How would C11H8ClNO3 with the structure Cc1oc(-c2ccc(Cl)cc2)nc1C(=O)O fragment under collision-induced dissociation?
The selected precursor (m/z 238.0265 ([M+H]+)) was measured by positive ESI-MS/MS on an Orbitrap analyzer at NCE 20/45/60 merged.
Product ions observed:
strong (>30%): 150.0104 238.0262
medium (5-30%): 43.0178 122.9994 178.0055
weak (<5%): 192.0211 210.0317
